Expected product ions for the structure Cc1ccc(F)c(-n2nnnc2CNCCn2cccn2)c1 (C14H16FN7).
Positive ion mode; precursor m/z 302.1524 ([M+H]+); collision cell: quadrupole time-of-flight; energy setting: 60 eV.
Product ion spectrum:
     peak_mz         Int.          ion
--------------------------------------
      68.050           14
      69.045           83      C3H5N2+
      77.039           21        C6H5+
      81.045           12      C4H5N2+
      83.029           20
      89.039            9        C7H5+
      95.061          100      C5H7N2+
      97.044           12       C6H6F+
     104.050            8
     109.045           37       C7H6F+
     116.051            5
     122.039            3
     131.059            4
     134.039            6
     135.046            4
     136.043            3
     136.055            8
     150.072           11
     151.064            3
     163.068            4
Ion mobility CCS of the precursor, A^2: 168.3
